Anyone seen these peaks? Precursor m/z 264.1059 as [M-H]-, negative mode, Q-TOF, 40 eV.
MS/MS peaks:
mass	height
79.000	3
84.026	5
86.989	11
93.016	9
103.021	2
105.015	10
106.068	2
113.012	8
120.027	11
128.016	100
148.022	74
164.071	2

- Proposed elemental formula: C11H17F2NO4
- Substructures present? ester, amide, alcohol, methoxy
- Connectivity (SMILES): COC(=O)C(C)NC(=O)C(F)(F)C1(O)CCCC1
